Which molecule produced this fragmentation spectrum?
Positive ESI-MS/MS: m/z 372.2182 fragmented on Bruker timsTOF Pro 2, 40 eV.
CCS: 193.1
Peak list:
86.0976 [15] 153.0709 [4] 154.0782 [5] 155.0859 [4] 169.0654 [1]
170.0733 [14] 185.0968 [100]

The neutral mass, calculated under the [M+H]+ assumption, is 372.2182 - 1.0073 = 371.2109 Da.
We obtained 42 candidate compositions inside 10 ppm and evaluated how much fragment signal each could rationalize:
C20H26FN5O -3.3 ppm, 86%
C22H29NO4 +3.4 ppm, 86%
C12H28ClF2N9 -4.0 ppm, 83%
Tied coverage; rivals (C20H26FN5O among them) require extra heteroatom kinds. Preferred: C22H29NO4, +3.4 ppm, RDBE 9.
Key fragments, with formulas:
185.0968 C13H13O+, loss of C9H17NO3
170.0733 C12H10O+, loss of C10H20NO3
155.0859 C12H11+, loss of C10H19NO4
154.0782 C12H10+, loss of C10H20NO4
153.0709 C12H9+, loss of C10H21NO4
86.0976 C5H12N+, loss of C17H18O4
Likely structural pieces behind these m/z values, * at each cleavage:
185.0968 *C(C)c1ccc2cc(OC)ccc2c1
155.0859 *c1ccc2cc(C(*)C)ccc2c1
154.0782 *c1ccc2cc(C(*)C)ccc2c1
153.0709 *c1ccc2cc(C(*)C)ccc2c1
Formula C22H29NO4 - structure CCOC(=O)C(NC(=O)C(C)c1ccc2cc(OC)ccc2c1)C(C)(C)C.
